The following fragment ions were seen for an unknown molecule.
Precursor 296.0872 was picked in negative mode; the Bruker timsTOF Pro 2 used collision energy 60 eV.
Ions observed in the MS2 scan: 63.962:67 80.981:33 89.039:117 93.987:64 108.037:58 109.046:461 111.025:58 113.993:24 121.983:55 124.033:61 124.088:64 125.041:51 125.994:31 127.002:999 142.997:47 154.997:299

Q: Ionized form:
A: [M-H]-
Q: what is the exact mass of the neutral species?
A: 297.0947
Q: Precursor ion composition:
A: C13H15FN3O2S-
Q: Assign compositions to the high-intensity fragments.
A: 154.997 C7H4FOS-; 127.002 C6H4FS-; 109.046 C7H6F-; 89.039 C7H5-; 63.962 O2S-
Q: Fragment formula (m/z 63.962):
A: O2S-
Q: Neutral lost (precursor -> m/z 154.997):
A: C6H11N3O
Q: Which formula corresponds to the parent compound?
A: C13H16FN3O2S
Q: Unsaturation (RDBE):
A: 7
Q: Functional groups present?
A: aniline nitrogen; sulfonamide; benzene ring; pyrazole; aryl fluoride
Q: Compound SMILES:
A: Cc1cc(F)ccc1S(=O)(=O)Nc1c(C)c(C)nn1C
Q: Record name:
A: 4-fluoro-2-methyl-N-(1,3,4-trimethyl-1H-pyrazol-5-yl)benzene-1-sulfonamide
